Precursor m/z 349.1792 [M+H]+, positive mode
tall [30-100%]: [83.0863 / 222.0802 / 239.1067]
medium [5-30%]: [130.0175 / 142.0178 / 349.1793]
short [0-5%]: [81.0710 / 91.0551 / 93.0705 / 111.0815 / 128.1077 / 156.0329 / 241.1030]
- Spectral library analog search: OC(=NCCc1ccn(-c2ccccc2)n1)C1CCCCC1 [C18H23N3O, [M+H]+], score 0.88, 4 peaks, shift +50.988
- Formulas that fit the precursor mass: C18H25ClN4O (+0.7 ppm), C15H26ClFN4O2 (-2.6 ppm), C16H24N6OS (-3.8 ppm); 53 CHNOPSFCl formulas within 10 ppm
- Molecular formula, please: C18H25ClN4O
- Precursor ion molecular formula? C18H26ClN4O+
- Peak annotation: 239.1067 C11H16ClN4+, 222.0802 C11H13ClN3+, 142.0178 C5H5ClN3+, 130.0175 C4H5ClN3+, 128.1077 C7H14NO+, 93.0705 C7H9+, 83.0863 C6H11+
- Functional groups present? amide, pyrrolidine, pyrimidine, aryl chloride
- Chemical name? N-[2-(5-chloropyrimidin-4-yl)-octahydrocyclopenta[c]pyrrol-5-yl]-3-methylcyclopentane-1-carboxamide
- Can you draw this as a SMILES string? C1(C(=O)NC2CC3CN(c4ncncc4Cl)CC3C2)CCC(C)C1
- Which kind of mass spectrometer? Bruker timsTOF Pro 2
- Collision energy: 40 eV
- Collision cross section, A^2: 181.4
